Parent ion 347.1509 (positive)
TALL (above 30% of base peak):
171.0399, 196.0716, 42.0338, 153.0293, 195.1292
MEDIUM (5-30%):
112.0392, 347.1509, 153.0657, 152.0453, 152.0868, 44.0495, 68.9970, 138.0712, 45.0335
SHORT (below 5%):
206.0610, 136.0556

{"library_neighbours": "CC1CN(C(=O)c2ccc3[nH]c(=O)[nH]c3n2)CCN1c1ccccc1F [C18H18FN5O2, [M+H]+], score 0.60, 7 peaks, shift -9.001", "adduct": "[M+H]+", "formula": "C17H19FN4O3", "rdbe": "10", "smiles": "C(=O)(c1cn(C)c(=O)[nH]c1=O)N1CCN(c2cccc(F)c2)CC1C", "instrument": "Orbitrap ID-X, MSn scans merged into one pseudo-MS2", "collision_energy": "merged NCE 20/30/40/60"}
